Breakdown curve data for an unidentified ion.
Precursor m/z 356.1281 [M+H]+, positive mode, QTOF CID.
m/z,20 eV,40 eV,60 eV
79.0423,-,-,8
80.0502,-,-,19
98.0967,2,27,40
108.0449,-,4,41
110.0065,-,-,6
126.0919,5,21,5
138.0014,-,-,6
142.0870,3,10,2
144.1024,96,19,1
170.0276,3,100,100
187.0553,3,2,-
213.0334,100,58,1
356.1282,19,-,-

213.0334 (C8H9N2O3S+) rules the low-energy spectrum, and 170.0276 (C7H8NO2S+) rules the high-energy one.
Question: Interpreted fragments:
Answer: 213.0334 C8H9N2O3S+, 170.0276 C7H8NO2S+, 144.1024 C7H14NO2+, 126.0919 C7H12NO+, 108.0449 C6H6NO+, 98.0967 C6H12N+, 80.0502 C5H6N+
Question: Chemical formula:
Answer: C15H21N3O5S
Question: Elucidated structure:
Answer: CC1CCN(C(=O)NCc2ncccc2S(C)(=O)=O)CC1C(=O)O
